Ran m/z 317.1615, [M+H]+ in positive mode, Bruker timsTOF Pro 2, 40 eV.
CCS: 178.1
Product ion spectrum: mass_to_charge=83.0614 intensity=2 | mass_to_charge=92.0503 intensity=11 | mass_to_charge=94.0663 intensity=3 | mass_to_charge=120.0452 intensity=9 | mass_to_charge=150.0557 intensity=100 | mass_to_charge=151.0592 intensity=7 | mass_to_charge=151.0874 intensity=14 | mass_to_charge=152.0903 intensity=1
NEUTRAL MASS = 316.1535
PRECURSOR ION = C16H21N4O3+
FORMULA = C16H20N4O3
RDBE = 9
SMILES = C1(NC(=O)c2ccc(C)nc2OC)CCOC1c1ccnn1C
